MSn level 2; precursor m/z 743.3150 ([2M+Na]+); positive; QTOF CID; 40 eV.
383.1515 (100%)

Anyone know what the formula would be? C18H24N4O2S.
